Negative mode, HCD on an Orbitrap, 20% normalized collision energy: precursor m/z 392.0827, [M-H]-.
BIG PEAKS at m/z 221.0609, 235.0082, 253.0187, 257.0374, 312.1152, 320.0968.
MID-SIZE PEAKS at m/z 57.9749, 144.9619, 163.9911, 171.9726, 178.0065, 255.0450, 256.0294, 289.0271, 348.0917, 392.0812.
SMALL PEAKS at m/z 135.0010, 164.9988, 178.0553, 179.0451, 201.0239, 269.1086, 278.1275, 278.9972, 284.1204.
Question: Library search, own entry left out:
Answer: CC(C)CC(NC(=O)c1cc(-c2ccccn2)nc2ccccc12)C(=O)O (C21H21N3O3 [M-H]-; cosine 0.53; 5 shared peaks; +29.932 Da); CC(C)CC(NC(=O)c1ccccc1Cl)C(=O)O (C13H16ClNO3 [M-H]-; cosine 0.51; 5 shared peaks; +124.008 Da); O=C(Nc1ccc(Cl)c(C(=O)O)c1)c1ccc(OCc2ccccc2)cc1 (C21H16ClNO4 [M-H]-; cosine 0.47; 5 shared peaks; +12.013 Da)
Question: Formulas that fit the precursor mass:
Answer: C12H21ClN7O2PS (-1.0 ppm), C11H16F5N5O3S (+1.5 ppm), C15H19F3N3O2PS (+3.1 ppm), C18H20ClN3O3S (-3.6 ppm), C13H17F2N5O5S (-4.8 ppm); 82 CHNOPSFCl formulas within 5 ppm
Question: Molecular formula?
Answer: C18H20ClN3O3S
Question: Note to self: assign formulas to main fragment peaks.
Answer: 348.0917 C17H19ClN3OS-; 320.0968 C16H19ClN3S-; 312.1152 C17H18N3OS-
Question: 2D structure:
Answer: CC(C)CC(NC(=O)c1nc(SCc2ccccc2)ncc1Cl)C(=O)O
